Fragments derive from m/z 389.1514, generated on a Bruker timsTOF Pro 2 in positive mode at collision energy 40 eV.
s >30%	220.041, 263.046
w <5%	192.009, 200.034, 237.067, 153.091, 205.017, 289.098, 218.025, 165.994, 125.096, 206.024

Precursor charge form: [M+H]+
Proposed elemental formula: C18H23F3N2O2S
Functional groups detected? amide; piperidine; thiazole; trifluoromethyl
Resolved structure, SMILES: N1(C(=O)C2CCCOC2C(=C)C)CCC(c2nc(C(F)(F)F)cs2)CC1
